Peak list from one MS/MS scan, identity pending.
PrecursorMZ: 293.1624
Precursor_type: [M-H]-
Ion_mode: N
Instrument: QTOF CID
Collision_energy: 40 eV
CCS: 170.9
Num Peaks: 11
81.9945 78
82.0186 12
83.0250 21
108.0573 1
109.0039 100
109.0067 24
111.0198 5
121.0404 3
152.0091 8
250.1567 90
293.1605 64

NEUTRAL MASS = 294.1692
FRAGMENTS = 250.1567 C13H20N3O2-, 152.0091 C5H2N3O3-, 111.0198 C4H3N2O2-, 109.0039 C4HN2O2-, 83.0250 C3H3N2O-, 82.0186 C3H2N2O-
NEUTRAL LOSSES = CHNO (isocyanic acid) to 250.1567
FORMULA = C14H22N4O3
RDBE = 6
GROUPS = amide, aniline nitrogen, piperidine, pyrimidine
SMILES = CC(C)CC1CCCCN1C(=O)c1[nH]c(=O)[nH]c(=O)c1N
NAME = 5-amino-6-[2-(2-methylpropyl)piperidine-1-carbonyl]-1,2,3,4-tetrahydropyrimidine-2,4-dione
